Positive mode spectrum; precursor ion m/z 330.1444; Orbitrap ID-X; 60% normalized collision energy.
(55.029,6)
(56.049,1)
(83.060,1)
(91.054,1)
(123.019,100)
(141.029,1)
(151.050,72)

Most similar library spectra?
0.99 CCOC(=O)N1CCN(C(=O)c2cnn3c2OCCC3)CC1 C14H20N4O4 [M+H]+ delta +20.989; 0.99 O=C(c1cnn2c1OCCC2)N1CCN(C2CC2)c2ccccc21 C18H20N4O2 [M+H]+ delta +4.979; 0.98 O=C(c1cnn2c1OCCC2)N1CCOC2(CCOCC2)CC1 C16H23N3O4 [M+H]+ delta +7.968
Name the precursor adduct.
[M+H]+
Formula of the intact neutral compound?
C17H19N3O4
What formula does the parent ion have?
C17H20N3O4+
Identify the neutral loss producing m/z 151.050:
C10H13NO2
In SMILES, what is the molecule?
COC(=O)C(Cc1ccccc1)NC(=O)c1cnn2c1OCCC2
